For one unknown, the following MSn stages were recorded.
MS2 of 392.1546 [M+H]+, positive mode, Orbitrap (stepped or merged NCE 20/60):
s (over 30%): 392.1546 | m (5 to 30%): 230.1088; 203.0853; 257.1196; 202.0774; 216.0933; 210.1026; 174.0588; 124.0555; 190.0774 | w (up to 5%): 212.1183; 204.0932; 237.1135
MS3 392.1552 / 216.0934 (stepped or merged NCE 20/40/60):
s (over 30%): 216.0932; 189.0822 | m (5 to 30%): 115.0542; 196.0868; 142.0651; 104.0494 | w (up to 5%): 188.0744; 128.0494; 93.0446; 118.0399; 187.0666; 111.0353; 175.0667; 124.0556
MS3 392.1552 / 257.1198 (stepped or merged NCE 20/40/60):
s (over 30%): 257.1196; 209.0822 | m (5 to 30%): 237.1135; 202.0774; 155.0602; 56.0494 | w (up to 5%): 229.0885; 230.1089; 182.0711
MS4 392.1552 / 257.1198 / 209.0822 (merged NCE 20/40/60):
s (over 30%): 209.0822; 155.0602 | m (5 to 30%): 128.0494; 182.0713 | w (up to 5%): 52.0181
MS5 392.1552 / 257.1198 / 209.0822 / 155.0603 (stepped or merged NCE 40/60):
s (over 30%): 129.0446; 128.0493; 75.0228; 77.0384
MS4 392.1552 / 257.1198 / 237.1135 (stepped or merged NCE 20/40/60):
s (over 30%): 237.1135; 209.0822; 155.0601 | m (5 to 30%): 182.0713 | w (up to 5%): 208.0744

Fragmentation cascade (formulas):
C18H23FN5O2S+, minus C6H12N2O2S gives C12H11FN3+
C18H23FN5O2S+, minus C4H9NO2S gives C14H14FN4+, minus C2H5F gives C12H9N4+, minus C2H2N2 gives C10H7N2+
C18H23FN5O2S+, minus C4H9NO2S gives C14H14FN4+, minus FH gives C14H13N4+
Molecular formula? C18H22FN5O2S
Canonical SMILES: O=S(=O)(N1CCCC1)N1CCN(c2ncnc(-c3ccccc3)c2F)CC1
